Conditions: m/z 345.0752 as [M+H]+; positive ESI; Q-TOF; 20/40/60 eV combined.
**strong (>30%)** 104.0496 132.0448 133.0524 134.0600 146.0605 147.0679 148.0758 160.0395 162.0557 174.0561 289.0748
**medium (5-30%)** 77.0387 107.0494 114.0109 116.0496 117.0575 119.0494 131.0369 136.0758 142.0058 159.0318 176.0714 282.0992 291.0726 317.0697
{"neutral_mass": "344.0676", "formula": "C16H13ClN4O3", "fragments": "142.0058 C6H5ClNO+; 114.0109 C5H5ClN+; 107.0494 C7H7O+; 77.0387 C6H5+", "smiles": "COc1cccc(-n2cc(C(=O)Nc3cccc(Cl)c3O)nn2)c1", "name": "N-(3-chloro-2-hydroxyphenyl)-1-(3-methoxyphenyl)-1H-1,2,3-triazole-4-carboxamide"}
